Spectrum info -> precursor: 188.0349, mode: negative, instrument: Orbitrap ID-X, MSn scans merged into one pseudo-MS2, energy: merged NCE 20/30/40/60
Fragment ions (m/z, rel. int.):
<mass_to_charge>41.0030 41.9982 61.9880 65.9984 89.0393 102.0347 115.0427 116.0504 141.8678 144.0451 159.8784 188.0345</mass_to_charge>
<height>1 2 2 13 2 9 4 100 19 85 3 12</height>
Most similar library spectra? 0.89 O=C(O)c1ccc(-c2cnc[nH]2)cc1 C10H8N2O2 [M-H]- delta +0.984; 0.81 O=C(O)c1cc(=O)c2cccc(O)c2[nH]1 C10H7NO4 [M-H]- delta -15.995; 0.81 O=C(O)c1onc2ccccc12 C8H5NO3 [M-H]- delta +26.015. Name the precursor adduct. [M-H]-. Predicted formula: C10H7NO3. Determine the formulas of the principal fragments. 144.0451 C9H6NO-; 116.0504 C8H6N-; 115.0427 C8H5N-; 65.9984 C3NO-. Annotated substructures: carboxylic acid; benzene ring. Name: 3-(1,3-oxazol-5-yl)benzoic Acid. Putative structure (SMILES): O=C(O)c1cccc(-c2cnco2)c1.
